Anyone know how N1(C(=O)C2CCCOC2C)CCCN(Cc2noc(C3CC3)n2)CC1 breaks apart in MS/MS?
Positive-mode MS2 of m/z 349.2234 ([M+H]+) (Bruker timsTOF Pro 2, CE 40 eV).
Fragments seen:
Tall (over 30%) | 113.1078
Medium (5 to 30%) | 70.0655, 82.0655, 99.0807, 113.0713, 125.0602, 141.1029, 184.1335, 196.1338, 223.1559
Short (up to 5%) | 84.0811, 96.0812, 127.0755, 138.0665, 181.1091, 221.1033
Collision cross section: 183.2
